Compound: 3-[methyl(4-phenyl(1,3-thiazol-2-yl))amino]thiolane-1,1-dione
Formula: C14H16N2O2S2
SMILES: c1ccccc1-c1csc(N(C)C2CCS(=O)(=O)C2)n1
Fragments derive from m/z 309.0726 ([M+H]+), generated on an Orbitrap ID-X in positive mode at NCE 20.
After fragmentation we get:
- abundant, over 30%: 309.0728
- less abundant, 5 to 30%: 191.0638
- low abundance, up to 5%: 119.0161
